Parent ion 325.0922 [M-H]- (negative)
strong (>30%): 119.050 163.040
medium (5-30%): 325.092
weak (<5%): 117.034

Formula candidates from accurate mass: C8H19Cl2F3N6 (-1.7 ppm), C15H18O8 (-2.1 ppm), C13H24Cl2N2OS (+2.6 ppm); 32 CHNOPSFCl formulas within 5 ppm. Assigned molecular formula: C15H18O8. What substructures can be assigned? carboxylic acid; alcohol; glycoside; benzene ring. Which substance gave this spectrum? Melilotoside. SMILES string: O=C(O)C=Cc1ccccc1OC1OC(CO)C(O)C(O)C1O. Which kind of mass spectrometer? Orbitrap ID-X. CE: NCE 15/20/60 merged.
